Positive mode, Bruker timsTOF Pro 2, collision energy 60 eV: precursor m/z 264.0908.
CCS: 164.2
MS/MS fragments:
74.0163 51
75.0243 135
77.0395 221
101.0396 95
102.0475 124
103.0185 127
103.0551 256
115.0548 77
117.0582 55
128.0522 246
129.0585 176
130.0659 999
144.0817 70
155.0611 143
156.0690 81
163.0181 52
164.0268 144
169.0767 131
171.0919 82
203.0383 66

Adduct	[M+H]+
Formula	C13H14ClN3O
Name	4-(4-chloro-3,5-dimethyl-1H-pyrazol-1-yl)-N-methylbenzamide
Smiles	CNC(=O)c1ccc(-n2nc(C)c(Cl)c2C)cc1
